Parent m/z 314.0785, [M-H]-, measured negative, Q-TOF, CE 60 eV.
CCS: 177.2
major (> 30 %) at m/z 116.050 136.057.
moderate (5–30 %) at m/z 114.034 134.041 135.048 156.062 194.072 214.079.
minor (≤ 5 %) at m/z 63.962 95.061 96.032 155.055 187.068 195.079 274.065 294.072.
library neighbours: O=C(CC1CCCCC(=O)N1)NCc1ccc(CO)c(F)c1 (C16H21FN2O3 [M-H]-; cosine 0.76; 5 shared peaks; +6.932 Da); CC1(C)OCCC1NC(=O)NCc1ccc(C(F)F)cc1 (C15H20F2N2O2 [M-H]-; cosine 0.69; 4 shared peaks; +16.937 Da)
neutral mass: 315.0853
candidate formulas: C13H15F2N3O2S (+1.5 ppm), C12H14FN3O6 (-2.8 ppm), C13H18NO6P (-4.4 ppm); 51 CHNOPSFCl formulas within 10 ppm
formula: C13H15F2N3O2S
fragments: 294.072 C13H13FN3O2S-; 156.062 C8H8F2N-; 136.057 C8H7FN-; 134.041 C8H5FN-; 116.050 C8H6N-; 95.061 C5H7N2-
groups: aniline nitrogen, sulfonamide, benzene ring, pyrazole
name: N-[3-(1,1-difluoroethyl)phenyl]-1,4-dimethyl-1H-pyrazole-5-sulfonamide
smiles: Cc1cnn(C)c1S(=O)(=O)Nc1cccc(C(C)(F)F)c1
